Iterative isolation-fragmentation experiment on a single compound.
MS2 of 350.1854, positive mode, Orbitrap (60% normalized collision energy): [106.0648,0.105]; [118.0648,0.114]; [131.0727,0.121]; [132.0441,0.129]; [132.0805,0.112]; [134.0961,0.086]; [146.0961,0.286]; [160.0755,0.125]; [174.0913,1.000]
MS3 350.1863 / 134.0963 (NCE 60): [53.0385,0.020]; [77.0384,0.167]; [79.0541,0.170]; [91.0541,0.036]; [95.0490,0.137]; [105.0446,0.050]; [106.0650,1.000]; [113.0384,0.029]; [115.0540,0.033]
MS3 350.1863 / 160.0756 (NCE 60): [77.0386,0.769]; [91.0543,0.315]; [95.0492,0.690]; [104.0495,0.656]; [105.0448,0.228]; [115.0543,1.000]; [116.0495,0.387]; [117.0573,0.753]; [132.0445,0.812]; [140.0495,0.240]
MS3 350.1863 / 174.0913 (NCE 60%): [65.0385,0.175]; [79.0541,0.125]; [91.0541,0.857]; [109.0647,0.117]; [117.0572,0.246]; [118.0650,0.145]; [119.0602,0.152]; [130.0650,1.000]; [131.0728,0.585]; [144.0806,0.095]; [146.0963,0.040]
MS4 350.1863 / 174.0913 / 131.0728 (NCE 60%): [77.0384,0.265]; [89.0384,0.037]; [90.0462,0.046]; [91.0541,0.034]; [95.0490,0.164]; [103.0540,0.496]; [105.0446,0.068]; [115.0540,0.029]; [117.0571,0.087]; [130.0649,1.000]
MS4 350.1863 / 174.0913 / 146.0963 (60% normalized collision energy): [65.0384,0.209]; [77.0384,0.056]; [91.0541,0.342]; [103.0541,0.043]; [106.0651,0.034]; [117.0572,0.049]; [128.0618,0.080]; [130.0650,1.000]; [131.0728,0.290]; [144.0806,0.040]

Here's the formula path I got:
C21H24N3O2+, minus C12H12N2O2 gives C9H12N+
C21H24N3O2+, minus C11H14N2O gives C10H10NO+
C21H24N3O2+, minus C10H12N2O gives C11H12NO+, minus C2H3O gives C9H9N+
C21H24N3O2+, minus C10H12N2O gives C11H12NO+, minus CO gives C10H12N+
- Adduct: [M+H]+
- Formula: C21H23N3O2
- Best-matching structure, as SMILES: Cc1ccc(N2CC(NC(=O)N3CCCc4ccccc43)CC2=O)cc1
